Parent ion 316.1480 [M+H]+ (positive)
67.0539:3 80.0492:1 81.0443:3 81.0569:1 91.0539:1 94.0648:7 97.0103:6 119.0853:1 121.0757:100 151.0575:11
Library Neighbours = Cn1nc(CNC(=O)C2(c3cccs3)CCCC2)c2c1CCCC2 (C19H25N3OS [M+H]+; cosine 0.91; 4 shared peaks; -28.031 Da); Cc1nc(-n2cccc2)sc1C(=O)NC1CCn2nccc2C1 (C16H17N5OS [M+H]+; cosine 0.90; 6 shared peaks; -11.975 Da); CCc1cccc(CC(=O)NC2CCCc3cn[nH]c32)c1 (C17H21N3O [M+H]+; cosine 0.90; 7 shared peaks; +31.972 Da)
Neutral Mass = 315.1405
Formula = C17H21N3OS
Precursor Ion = C17H22N3OS+
Fragments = 151.0575 C9H11S+; 121.0757 C7H9N2+; 97.0103 C5H5S+; 94.0648 C6H8N+; 67.0539 C5H7+
Smiles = O=C(NC1CCn2nccc2C1)C1(c2cccs2)CCCC1
Instrument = Orbitrap ID-X
Collision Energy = NCE 60
